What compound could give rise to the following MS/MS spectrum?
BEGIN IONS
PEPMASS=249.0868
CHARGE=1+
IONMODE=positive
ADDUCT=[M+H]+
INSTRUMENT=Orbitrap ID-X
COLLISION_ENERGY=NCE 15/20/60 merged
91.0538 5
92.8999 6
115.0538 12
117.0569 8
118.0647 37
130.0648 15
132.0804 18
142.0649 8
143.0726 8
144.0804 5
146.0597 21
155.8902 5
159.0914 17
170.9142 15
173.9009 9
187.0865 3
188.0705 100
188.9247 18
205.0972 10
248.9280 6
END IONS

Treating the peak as [M+H]+ leaves a neutral of 249.0868 - 1.0073 = 248.0795 Da.
Even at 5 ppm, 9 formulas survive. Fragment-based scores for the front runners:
C10H14F2N2OS +0.1 ppm, 21%
C12H12N2O4 -0.7 ppm, 84%
C7H15F3N2O2S -4.5 ppm, 35%
C13H13FN2S +4.7 ppm, 41%
m/z 188.0705: C11H10NO2+ (C12H12N2O4); unassigned (C13H13FN2S).
Top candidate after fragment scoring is C12H12N2O4 at -0.7 ppm with RDBE 8.
Breaking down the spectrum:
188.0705 C11H10NO2+, loss of CH3NO2
159.0914 C10H11N2+, loss of C2H2O4
146.0597 C9H8NO+, loss of C3H5NO3
132.0804 C9H10N+, loss of C3H3NO4
118.0647 C8H8N+, loss of C4H5NO4
Hence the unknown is C1(=O)NC(=O)NC1(CCC(=O)O)c1ccccc1, corresponding to C12H12N2O4.
Stereo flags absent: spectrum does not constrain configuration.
